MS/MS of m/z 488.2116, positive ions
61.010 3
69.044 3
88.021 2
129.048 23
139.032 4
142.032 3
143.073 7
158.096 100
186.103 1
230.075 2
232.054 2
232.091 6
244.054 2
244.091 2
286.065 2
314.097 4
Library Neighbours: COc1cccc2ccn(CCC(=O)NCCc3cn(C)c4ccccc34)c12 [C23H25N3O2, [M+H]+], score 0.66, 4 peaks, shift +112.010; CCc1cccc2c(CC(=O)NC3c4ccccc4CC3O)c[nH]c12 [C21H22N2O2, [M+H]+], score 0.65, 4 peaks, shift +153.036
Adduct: [M+H]+
Neutral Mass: 487.2042
Formula: C27H29N5O2S
Fragments: 158.096 C11H12N+, 143.073 C10H9N+, 129.048 C5H9N2S+
Smiles: Cc1ccc2[nH]cc(CCNC(=O)CCC(=O)N3CCSc4c3c(C)nn4-c3ccccc3)c2c1
Instrument: Orbitrap ID-X
Collision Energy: 60% (normalized)
